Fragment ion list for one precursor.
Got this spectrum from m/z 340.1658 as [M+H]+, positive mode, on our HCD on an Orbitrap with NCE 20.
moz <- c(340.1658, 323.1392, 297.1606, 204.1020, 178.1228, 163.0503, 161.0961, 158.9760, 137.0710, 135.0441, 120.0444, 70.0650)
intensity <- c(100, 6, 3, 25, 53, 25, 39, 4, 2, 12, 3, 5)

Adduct [M+H]+ -> M = 340.1658 - 1.0073 = 339.1585 Da
Mass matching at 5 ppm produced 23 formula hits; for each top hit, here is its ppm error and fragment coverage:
C19H21N3O3 +0.7 ppm, 98%
C16H22FN3O4 -2.7 ppm, 94%
C13H22N7O2P +3.7 ppm, 93%
Selected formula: C19H21N3O3 (error +0.7 ppm, RDBE 11).
Which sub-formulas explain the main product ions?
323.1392 C19H19N2O3+, loss of ammonia (H3N)
204.1020 C12H14NO2+, loss of C7H8N2O
178.1228 C11H16NO+, loss of C8H6N2O2
163.0503 C8H7N2O2+, loss of C11H15NO
161.0961 C11H13O+, loss of C8H9N3O2
Annotation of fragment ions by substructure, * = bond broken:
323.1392 *C(=O)c1ccc(NC(=O)N2CCC(c3ccc(OC)cc3)C2)cc1
204.1020 *C(=O)N1CCC(c2ccc(OC)cc2)C1
178.1228 *N1CCC(c2ccc(OC)cc2)C1
163.0503 *C(=O)Nc1ccc(C(N)=O)cc1
Note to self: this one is COc1ccc(C2CCN(C(=O)Nc3ccc(C(N)=O)cc3)C2)cc1, C19H21N3O3.
